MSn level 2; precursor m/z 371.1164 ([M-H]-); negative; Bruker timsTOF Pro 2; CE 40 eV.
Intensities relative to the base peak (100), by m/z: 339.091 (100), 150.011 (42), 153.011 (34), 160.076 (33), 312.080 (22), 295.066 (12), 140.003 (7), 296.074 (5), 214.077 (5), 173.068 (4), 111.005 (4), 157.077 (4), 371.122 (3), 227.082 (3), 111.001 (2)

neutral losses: CH4O (methanol) to 339.091
formula: C20H21ClN2O3
smiles: COC(CNC(=O)c1ccc2c(c1)CCN2C(C)=O)c1ccc(Cl)cc1
